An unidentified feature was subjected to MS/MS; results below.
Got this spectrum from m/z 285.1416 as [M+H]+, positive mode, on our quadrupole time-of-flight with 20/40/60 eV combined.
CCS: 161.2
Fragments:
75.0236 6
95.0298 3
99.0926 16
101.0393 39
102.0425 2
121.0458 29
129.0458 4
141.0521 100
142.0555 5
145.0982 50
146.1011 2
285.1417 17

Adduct [M+H]+ -> M = 285.1416 - 1.0073 = 284.1343 Da
Within 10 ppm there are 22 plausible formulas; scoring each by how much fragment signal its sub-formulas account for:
C9H16N8O3 -0.7 ppm, 95%
C9H24N4O2S2 +0.9 ppm, 66%
C11H19F3N2O3 -1.6 ppm, 98%
C14H18F2N2O2 +2.4 ppm, 99%
The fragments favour C14H18F2N2O2 (+2.4 ppm; RDBE 6).
Assign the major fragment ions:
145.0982 C6H13N2O2+, loss of C8H6F2
141.0521 C8H7F2+, loss of C6H12N2O2
99.0926 C5H11N2+, loss of C9H8F2O2
Bond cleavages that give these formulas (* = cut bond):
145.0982 *N1CCN(CC(=O)O)CC1
141.0521 *C(C)c1ccc(F)cc1F
99.0926 *CN1CCN(*)CC1
Compound: 2-{4-[1-(2,4-difluorophenyl)ethyl]piperazin-1-yl}acetic acid. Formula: C14H18F2N2O2. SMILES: CC(c1ccc(F)cc1F)N1CCN(CC(=O)O)CC1.
